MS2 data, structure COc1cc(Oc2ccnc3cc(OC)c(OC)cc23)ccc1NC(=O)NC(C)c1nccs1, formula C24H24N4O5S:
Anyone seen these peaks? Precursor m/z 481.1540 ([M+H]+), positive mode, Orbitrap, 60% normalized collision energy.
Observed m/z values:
tall, >30% at m/z 112.022 [C5H6NS+],189.079 [C11H11NO2+],312.111,338.090,353.114 [C19H17N2O5+].
medium, 5-30% at m/z 58.995,86.006 [C3H4NS+],190.050 [C10H8NO3+],206.082 [C11H12NO3+],230.082,267.077,292.085 [C17H12N2O3+],309.087 [C17H13N2O4+],323.066,337.083 [C18H13N2O5+].
short, <5% at m/z 241.098.
